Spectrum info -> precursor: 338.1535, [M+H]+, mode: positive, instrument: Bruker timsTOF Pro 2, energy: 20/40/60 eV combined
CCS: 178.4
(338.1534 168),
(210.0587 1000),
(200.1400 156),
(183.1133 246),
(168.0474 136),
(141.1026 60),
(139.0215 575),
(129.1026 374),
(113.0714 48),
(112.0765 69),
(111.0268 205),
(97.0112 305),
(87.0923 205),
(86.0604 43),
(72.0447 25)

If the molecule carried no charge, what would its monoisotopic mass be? 337.1460. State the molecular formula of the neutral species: C16H23N3O3S. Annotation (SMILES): CC(=O)N1CCN(C(=O)CCNC(=O)CCc2ccsc2)CC1.
